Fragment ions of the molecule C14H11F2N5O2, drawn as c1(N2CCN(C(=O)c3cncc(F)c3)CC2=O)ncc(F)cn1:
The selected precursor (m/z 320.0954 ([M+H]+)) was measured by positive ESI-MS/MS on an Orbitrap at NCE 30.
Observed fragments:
MZ: 124.0191 140.0616 167.0613 263.0738 320.0949
Intensity: 14 16 100 3 9
assignment: [C6H3FNO+] [C6H7FN3+] [C8H8FN2O+] [C12H9F2N4O+] [C14H12F2N5O2+]
